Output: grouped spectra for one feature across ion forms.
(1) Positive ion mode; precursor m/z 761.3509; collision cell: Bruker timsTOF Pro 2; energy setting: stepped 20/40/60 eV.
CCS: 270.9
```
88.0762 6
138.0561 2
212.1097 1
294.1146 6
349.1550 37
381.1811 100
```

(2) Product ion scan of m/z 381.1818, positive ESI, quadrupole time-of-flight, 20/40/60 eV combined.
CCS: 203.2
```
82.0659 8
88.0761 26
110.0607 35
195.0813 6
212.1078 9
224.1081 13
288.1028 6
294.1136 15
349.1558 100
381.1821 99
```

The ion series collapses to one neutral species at 380.1718 from 761.3509 as [2M+H]+; 380.1745 from 381.1818 as [M+H]+.
Q: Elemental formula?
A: C22H24N2O4
Q: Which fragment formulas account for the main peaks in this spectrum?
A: from the [M+H]+ precursor, 349.1558 C21H21N2O3+, 294.1136 C18H16NO3+, 224.1081 C15H14NO+, 110.0607 C6H8NO+, 88.0761 C4H10NO+
Q: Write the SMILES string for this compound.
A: COCCN1CC(C(=O)Nc2cccc(-c3ccc4c(c3)CCO4)c2)CC1=O
